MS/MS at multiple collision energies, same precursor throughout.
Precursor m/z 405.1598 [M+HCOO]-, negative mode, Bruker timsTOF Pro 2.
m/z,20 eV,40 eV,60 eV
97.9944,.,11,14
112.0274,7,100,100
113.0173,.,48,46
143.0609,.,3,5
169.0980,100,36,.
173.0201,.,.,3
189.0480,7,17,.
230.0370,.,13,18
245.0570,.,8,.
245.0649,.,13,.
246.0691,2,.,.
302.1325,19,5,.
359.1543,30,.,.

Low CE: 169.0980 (C8H13N2O2-) most intense. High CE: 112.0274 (C4H4N2O2-) most intense.
FRAGMENTS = 359.1543 C18H23N4O2S-, 302.1325 C16H20N3OS-, 189.0480 C10H9N2S-, 169.0980 C8H13N2O2-, 113.0173 C4H5N2S-, 112.0274 C4H4N2O2-, 97.9944 C3H2N2S-
FORMULA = C18H24N4O2S
SMILES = CNC(=O)CN(CC(C)C)C(=O)c1cccc(-n2ccnc2SC)c1
